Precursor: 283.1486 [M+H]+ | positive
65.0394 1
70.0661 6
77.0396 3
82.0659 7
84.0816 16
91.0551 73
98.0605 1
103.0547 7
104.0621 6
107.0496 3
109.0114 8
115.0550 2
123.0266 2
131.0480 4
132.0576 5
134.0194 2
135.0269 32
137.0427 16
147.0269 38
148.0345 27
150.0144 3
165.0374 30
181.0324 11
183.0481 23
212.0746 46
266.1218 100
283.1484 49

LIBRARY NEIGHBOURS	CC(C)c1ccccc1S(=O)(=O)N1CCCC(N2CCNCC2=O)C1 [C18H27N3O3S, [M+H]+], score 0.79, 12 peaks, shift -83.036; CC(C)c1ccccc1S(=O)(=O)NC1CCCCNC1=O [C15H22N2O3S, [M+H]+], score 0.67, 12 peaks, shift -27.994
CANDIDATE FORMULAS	C7H22N8S2 (+1.6 ppm), C13H27ClO2S (-2.5 ppm), C14H22N2O2S (+4.0 ppm); 22 CHNOPSFCl formulas within 10 ppm
FORMULA	C14H22N2O2S
NAME	1-{1-[2-(propan-2-yl)benzenesulfonyl]pyrrolidin-2-yl}methanamine
SMILES	CC(C)c1ccccc1S(=O)(=O)N1CCCC1CN
INSTRUMENT	Bruker timsTOF Pro 2
COLLISION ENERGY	stepped 20/40/60 eV
